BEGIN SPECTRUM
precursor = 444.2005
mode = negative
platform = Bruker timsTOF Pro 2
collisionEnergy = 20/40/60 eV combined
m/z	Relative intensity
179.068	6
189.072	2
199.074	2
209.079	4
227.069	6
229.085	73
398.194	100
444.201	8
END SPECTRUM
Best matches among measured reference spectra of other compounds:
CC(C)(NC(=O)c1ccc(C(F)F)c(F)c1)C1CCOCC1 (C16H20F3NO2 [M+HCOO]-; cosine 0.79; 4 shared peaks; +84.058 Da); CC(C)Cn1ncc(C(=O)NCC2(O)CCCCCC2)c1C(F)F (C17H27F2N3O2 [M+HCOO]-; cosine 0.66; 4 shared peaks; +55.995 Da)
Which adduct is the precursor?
[M+HCOO]-
Neutral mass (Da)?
399.2021
Write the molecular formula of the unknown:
C21H28F3NO3
Annotated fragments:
398.194 C21H27F3NO3-, 229.085 C12H12F3O-, 227.069 C12H10F3O-, 209.079 C12H11F2O-, 179.068 C11H9F2-
Losses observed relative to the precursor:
CH2O2 (formic acid from the adduct) to 398.194
Inferred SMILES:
CC(C(=O)NCC1(c2cccc(C(F)(F)F)c2)CCOCC1)C1CCOCC1
